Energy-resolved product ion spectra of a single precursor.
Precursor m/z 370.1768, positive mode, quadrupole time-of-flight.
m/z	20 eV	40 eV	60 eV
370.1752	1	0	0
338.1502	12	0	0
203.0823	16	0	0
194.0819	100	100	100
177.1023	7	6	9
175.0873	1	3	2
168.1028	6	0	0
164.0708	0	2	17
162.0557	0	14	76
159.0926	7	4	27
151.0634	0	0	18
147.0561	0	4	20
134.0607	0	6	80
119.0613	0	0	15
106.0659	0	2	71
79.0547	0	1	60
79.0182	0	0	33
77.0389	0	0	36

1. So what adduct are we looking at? [M+H]+
2. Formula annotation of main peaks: 338.1502 C19H20N3O3+, 203.0823 C11H11N2O2+, 194.0819 C10H12NO3+, 164.0708 C9H10NO2+, 162.0557 C9H8NO2+, 159.0926 C10H11N2+, 151.0634 C8H9NO2+, 147.0561 C8H7N2O+
3. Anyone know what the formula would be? C20H23N3O4
4. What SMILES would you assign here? CCc1[nH]c(C(=O)Nc2ccccc2N2CCCC2=O)c(C)c1C(=O)OC
5. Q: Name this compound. methyl 2-ethyl-4-methyl-5-{[2-(2-oxopyrrolidin-1-yl)phenyl]carbamoyl}-1H-pyrrole-3-carboxylate
